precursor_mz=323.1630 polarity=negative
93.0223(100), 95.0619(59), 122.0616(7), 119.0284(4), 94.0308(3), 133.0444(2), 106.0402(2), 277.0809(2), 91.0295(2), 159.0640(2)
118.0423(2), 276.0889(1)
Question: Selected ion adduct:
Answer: [M-H]-
Question: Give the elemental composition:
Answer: C17H20N6O
Question: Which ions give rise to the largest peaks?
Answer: 122.0616 C7H8NO-, 95.0619 C5H7N2-, 94.0308 C5H4NO-
Question: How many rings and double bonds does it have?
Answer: 11
Question: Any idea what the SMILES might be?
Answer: CCOc1cc(CNc2cncc(-n3nc(C)cc3C)n2)ccn1
Question: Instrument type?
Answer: Bruker timsTOF Pro 2
Question: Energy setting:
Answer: 60 eV
Question: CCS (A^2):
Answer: 187.3
